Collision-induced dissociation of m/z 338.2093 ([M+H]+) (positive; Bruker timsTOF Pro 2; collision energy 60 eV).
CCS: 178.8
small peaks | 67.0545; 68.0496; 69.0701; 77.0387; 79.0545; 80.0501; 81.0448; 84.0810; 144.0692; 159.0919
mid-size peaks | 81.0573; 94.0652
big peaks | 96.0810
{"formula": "C18H23N7", "smiles": "Cc1cccc(C)c1-n1nnnc1CN1CCCC1Cn1cccn1", "name": "1-(2,6-dimethylphenyl)-5-({2-[(1H-pyrazol-1-yl)methyl]pyrrolidin-1-yl}methyl)-1H-1,2,3,4-tetrazole"}
